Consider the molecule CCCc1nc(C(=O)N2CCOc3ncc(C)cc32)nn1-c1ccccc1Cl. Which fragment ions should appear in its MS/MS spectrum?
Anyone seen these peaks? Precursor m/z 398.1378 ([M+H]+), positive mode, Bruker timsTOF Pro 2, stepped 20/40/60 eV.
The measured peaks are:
mass/charge | 248.0597 | 398.1387 | 151.0064 | 99.0002 | 111.0002 | 266.0699 | 139.0064 | 179.0015 | 264.0906 | 222.0800 | 135.0562 | 177.0670
Relative | 999 | 875 | 525 | 174 | 150 | 66 | 65 | 62 | 61 | 39 | 38 | 24
annotation | C12H11ClN3O+ | C20H21ClN5O2+ | - | - | C6H4Cl+ | - | - | - | - | C11H13ClN3+ | C7H7N2O+ | -
